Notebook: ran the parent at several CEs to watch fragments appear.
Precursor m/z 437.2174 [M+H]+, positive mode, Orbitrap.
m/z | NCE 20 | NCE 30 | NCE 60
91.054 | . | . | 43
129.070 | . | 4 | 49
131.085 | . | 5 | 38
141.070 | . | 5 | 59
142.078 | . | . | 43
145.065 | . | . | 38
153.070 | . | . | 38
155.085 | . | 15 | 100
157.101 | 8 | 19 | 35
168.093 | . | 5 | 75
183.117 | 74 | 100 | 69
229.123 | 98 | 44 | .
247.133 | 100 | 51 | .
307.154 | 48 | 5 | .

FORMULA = C23H32O8
NP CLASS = Terpenoids / Sesquiterpenoids / Germacrane sesquiterpenoids
SMILES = C=C1C(=O)OC2CC(COC(=O)C(C)C)=C(C(C)CCCOC(C)=O)C(OC(C)=O)C12
